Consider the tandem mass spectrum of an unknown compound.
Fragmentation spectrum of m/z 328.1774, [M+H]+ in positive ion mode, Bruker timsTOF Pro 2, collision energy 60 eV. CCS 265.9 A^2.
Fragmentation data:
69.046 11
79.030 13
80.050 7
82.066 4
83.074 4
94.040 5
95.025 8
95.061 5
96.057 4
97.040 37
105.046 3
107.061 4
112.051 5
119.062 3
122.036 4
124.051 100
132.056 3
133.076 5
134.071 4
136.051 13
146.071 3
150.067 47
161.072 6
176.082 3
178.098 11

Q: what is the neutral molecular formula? C17H21N5O2
Structure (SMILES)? c1cnc(OC2CCN(c3nccnc3OC3CCC3)CC2)cn1
